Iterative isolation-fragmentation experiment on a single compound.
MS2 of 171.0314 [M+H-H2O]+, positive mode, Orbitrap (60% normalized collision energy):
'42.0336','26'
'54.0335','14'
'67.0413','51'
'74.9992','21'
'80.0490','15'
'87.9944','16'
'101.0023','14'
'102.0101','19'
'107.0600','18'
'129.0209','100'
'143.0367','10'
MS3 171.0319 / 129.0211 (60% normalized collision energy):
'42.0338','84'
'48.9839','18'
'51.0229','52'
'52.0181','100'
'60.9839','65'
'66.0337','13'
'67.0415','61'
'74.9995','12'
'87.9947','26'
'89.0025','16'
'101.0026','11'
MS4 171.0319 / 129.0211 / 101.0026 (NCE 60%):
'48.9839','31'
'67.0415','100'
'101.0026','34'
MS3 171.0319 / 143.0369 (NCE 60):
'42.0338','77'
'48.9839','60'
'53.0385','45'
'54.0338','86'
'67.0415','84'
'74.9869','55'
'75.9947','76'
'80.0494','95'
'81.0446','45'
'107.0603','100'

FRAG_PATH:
C7H8ClN2O+, minus C2H2O gives C5H6ClN2+, minus CH2N gives C4H4ClN+
C7H8ClN2O+, minus CO gives C6H8ClN2+
Give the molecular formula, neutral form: C7H9ClN2O2. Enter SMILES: Cn1cc(Cl)c(CCC(=O)O)n1.
